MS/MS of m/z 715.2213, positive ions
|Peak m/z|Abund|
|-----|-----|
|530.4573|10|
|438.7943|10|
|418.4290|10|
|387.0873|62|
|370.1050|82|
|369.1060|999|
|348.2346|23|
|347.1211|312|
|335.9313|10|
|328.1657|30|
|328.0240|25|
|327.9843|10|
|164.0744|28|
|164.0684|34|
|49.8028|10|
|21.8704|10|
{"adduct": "[2M+Na]+", "neutral_mass": "346.1163", "formula": "C15H20F2N2O3S", "smiles": "Cc1cc(F)c(CNC(=O)N2CCS(=O)(=O)CCC2C)c(F)c1", "name": "N-[(2,6-difluoro-4-methylphenyl)methyl]-5-methyl-1,1-dioxo-1lambda6,4-thiazepane-4-carboxamide", "instrument": "Bruker timsTOF Pro 2", "collision_energy": "40 eV", "ccs": "236.0"}
